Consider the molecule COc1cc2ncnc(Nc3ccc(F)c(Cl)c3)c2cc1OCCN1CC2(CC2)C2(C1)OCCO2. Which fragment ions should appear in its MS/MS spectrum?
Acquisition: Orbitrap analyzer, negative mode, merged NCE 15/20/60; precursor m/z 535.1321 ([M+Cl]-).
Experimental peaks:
274.0173(37)
288.0327(12)
302.0126(100)
316.0280(36)
317.0363(28)
499.1528(44)
